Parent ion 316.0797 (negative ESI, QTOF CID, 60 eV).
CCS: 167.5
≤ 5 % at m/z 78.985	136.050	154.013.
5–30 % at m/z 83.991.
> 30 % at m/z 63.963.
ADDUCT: [M-H]-
CANDIDATE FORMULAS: C10H19ClF2N3O2P (-0.5 ppm), C12H19N3O3S2 (+0.6 ppm), C14H14F3NO4 (-1.6 ppm), C9H20FN3O4S2 (-3.0 ppm), C15H12F5NO (+9.7 ppm); 58 CHNOPSFCl formulas within 10 ppm
FORMULA: C12H19N3O3S2
SMILES: CCC(C)(NC(=O)N1CCS(=O)(=O)CC1)c1nccs1
